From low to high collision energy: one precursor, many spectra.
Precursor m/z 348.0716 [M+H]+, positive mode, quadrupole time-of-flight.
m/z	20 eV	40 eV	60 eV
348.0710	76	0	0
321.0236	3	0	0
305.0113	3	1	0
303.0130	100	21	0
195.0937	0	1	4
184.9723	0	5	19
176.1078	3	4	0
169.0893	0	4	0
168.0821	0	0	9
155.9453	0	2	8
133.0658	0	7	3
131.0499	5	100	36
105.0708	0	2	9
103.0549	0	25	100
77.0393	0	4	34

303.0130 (C14H12BrN2O+) rules the low-energy spectrum, and 103.0549 (C8H7+) rules the high-energy one.
{"fragments": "303.0130 C14H12BrN2O+; 184.9723 C6H6BrN2+; 131.0499 C9H7O+; 103.0549 C8H7+; 77.0393 C6H5+", "formula": "C16H18BrN3O", "smiles": "N(CCc1cccc(C(=O)N(C)C)c1)c1ncccc1Br"}
